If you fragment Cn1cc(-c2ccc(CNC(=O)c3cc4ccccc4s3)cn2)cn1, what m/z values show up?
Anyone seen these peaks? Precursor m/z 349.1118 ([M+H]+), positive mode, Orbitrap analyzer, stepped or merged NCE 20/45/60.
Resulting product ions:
* 349.1112	100
* 331.1006	3
* 173.0949	3
* 172.0868	58
* 161.0054	48
* 145.0758	5
* 143.0603	10
* 131.0603	5
